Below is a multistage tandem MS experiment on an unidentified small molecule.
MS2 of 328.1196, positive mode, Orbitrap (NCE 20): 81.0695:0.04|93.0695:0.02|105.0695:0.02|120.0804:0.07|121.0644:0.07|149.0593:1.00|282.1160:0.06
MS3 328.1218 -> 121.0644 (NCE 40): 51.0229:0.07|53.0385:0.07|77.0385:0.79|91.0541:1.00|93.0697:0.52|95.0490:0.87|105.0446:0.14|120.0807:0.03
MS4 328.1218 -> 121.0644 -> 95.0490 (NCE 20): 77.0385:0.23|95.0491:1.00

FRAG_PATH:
C15H22NO5S+ -(C7H13NO4S)-> C8H9O+ -(C2H2)-> C6H7O+
ADDUCT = [M+H]+
FORMULA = C15H21NO5S
SMILES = C1CCOC(CS(=O)(=O)NC(C(=O)O)c2cccc(C)c2)C1
NAME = 2-(3-methylphenyl)-2-[(oxan-2-yl)methanesulfonamido]acetic acid
